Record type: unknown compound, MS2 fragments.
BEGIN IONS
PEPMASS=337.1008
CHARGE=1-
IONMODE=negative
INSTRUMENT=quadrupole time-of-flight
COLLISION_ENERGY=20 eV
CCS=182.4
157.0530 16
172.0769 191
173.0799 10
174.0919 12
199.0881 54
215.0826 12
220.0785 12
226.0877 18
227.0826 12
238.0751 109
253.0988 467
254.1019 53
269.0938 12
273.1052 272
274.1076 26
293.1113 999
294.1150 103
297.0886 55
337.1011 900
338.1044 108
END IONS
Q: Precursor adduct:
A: [M-H]-
Q: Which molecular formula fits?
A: C16H16F2N2O4
Q: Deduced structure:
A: COc1ccc2cc(C(=O)NC(CC(F)F)C(=O)O)c(C)nc2c1
